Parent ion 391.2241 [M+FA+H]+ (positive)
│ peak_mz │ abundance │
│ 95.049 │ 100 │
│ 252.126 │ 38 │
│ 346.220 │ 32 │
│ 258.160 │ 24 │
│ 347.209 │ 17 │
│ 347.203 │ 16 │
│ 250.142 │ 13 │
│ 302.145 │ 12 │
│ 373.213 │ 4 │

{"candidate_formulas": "C20H28N2O3 (+3.9 ppm), C18H30F2N2S (+4.6 ppm), C17H30ClFN4 (-8.6 ppm); 27 CHNOPSFCl formulas within 10 ppm", "formula": "C20H28N2O3", "groups": "amide, lactam, benzene ring, piperidine", "smiles": "CCOc1ccc(CC(=O)N2CCC(N3CCCCC3=O)CC2)cc1", "instrument": "Bruker timsTOF Pro 2", "collision_energy": "20 eV", "ccs": "195.8"}
